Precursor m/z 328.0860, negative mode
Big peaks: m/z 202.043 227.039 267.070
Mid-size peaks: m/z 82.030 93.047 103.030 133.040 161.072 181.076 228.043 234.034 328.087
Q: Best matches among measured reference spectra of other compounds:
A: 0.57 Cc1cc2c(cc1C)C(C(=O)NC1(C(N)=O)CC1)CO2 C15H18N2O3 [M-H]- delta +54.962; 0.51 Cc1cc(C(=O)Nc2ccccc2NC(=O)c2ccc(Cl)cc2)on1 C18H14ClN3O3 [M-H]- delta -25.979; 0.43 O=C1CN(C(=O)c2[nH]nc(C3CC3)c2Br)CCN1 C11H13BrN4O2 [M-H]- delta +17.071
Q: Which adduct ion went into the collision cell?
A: [M-H]-
Q: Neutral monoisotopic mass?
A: 329.0931
Q: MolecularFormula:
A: C17H16ClN3O2
Q: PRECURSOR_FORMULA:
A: C17H15ClN3O2-
Q: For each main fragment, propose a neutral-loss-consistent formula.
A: 267.070 C16H12ClN2-, 227.039 C13H8ClN2-, 202.043 C12H9ClN-, 181.076 C12H9N2-, 82.030 C4H4NO-
Q: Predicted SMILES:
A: Clc1cccc(C(NC(=O)C2CCC(=O)N2)c2ccccn2)c1
Q: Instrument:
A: Bruker timsTOF Pro 2
Q: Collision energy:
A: 40 eV
Q: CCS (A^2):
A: 181.3
